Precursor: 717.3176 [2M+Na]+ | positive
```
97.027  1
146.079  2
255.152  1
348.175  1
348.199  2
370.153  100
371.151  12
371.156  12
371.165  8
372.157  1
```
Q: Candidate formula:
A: C21H21N3O2
Q: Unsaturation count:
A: 13
Q: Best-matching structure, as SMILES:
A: O=C(Nc1cccc(CN2CCOCC2)c1)c1cccc2cccnc12
Q: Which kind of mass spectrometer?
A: Bruker timsTOF Pro 2
Q: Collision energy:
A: stepped 20/40/60 eV
